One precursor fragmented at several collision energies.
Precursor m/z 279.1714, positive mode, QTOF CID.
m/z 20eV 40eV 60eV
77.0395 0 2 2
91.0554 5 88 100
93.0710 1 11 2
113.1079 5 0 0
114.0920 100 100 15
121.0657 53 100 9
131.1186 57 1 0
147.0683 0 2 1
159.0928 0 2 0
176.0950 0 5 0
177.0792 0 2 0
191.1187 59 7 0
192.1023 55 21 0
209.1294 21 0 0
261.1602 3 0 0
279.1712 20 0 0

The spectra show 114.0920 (C6H12NO+) as the strongest signal at low energy, with 91.0554 (C7H7+) taking its place at high energy.
adduct	[M+H]+
fragments	209.1294 C11H17N2O2+; 192.1023 C11H14NO2+; 191.1187 C11H15N2O+; 131.1186 C6H15N2O+; 121.0657 C8H9O+; 114.0920 C6H12NO+; 93.0710 C7H9+; 91.0554 C7H7+
formula	C15H22N2O3
smiles	COc1ccccc1CC(=O)NCCNC(=O)C(C)C
